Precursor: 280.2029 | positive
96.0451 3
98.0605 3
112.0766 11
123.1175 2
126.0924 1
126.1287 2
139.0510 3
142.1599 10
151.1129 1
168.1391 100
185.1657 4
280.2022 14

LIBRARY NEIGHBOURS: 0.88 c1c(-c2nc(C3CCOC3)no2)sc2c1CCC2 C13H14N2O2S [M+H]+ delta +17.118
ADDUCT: [M+H]+
CANDIDATE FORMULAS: C12H26FN3O3 (-0.7 ppm), C14H30ClNO2 (-3.2 ppm), C15H25N3O2 (+3.4 ppm), C12H29N3O2S (-8.7 ppm), C10H23F2N7 (-9.6 ppm); 9 CHNOPSFCl formulas within 10 ppm
FORMULA: C15H25N3O2
PRECURSOR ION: C15H26N3O2+
GROUPS: urea; piperidine
NAME: N-[(5-methyl-1,3-oxazol-4-yl)methyl]-2-(2-methylpropyl)piperidine-1-carboxamide
SMILES: Cc1ocnc1CNC(=O)N1CCCCC1CC(C)C
INSTRUMENT: Bruker timsTOF Pro 2
COLLISION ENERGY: 20 eV
